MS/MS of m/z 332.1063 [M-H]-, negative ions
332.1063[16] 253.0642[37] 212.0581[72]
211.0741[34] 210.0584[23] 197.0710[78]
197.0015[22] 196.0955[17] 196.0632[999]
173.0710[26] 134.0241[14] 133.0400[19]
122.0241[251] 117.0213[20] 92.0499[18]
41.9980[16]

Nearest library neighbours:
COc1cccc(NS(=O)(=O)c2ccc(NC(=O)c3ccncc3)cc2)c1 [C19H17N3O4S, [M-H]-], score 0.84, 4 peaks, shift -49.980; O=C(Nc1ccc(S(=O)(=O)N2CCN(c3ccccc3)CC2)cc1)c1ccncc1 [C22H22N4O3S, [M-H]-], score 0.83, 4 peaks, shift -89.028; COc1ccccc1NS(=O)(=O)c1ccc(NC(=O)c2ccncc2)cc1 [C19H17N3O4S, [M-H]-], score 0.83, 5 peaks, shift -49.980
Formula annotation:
C16H19N3O3S
Assign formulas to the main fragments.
253.0642 C11H13N2O3S-; 197.0710 C12H9N2O-; 196.0632 C12H8N2O-
Propose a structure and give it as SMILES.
CC(C)(C)NS(=O)(=O)c1ccc(NC(=O)c2ccncc2)cc1
Instrument:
Orbitrap ID-X
Energy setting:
60% (normalized)
